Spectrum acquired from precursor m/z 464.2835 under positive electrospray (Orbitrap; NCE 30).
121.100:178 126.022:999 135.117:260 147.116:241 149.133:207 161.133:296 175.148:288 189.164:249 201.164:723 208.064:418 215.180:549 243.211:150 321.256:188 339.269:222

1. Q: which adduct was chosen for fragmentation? [M+H-2H2O]+
2. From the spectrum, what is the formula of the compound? C26H45NO6S
3. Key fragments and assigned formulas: 215.180 C16H23+; 201.164 C15H21+; 126.022 C2H8NO3S+
4. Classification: Steroids and steroid derivatives / Bile acids, alcohols and derivatives
5. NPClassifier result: Terpenoids > Steroids > Cholane steroids
6. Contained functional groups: amide; alcohol; sulfonic acid; steroid-type tetracycle
7. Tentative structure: CC(CCC(=O)NCCS(=O)(=O)O)C1CCC2C3C(O)CC4CC(O)CCC4(C)C3CCC12C
8. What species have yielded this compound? Homo sapiens
